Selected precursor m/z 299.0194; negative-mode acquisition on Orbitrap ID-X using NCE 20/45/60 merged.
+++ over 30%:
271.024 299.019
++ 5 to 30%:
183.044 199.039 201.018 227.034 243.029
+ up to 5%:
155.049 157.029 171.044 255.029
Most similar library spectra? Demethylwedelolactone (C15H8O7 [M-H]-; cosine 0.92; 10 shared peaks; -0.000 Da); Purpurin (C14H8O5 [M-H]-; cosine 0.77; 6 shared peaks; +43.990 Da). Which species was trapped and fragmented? [M-H]-. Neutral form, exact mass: 300.0270. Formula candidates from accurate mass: C15H8O7 (-1.1 ppm), C9H9FN6OS2 (+1.2 ppm), C8H11ClF2N4O2S (+2.5 ppm), C14H6F2N4S (-4.8 ppm); 39 CHNOPSFCl formulas within 5 ppm. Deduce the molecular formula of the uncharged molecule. C15H8O7. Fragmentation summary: 271.024 C14H7O6-. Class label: Phenylpropanoids and polyketides / Isoflavonoids. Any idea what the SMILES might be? O=c1oc2c(O)cc(O)cc2c2oc3cc(O)c(O)cc3c12. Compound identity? Isodemethylwedelolactone.
